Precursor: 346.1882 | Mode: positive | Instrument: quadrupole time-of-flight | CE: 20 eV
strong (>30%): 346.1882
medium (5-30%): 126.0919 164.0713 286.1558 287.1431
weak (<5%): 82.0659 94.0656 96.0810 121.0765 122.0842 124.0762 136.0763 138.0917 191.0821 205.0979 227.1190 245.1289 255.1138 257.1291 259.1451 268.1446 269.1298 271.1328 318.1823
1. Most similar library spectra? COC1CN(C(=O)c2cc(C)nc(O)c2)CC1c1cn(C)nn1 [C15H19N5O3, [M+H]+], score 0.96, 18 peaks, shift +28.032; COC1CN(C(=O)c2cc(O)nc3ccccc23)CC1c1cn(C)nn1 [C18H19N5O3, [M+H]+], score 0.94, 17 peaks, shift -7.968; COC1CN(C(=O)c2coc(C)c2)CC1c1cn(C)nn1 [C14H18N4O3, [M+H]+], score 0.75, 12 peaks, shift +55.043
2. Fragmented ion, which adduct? [M+H]+
3. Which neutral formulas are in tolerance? C9H25ClFN9O2 (+1.6 ppm), C17H23N5O3 (+2.4 ppm), C9H28ClN9OS (-4.9 ppm), C12H29FN3O5P (-5.7 ppm), C17H26ClF2N3 (+7.5 ppm); 36 CHNOPSFCl formulas within 10 ppm
4. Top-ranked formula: C17H23N5O3
5. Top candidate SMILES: COC1CN(C(=O)c2cc(O)nc(C(C)C)c2)CC1c1cn(C)nn1
